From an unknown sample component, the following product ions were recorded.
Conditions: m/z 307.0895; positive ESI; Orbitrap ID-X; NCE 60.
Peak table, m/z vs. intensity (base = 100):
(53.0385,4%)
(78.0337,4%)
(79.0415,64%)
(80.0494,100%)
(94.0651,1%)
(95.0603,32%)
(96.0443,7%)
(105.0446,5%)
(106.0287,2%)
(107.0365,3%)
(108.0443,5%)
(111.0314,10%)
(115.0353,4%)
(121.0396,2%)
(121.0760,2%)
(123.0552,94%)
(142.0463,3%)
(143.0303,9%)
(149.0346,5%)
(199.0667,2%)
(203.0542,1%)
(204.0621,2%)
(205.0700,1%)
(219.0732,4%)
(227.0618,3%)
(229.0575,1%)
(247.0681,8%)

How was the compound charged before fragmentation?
[M+H]+
Anyone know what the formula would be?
C15H12F2N2O3
Structural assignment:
O=C(O)CC(NC(=O)c1ccncc1)c1ccc(F)cc1F
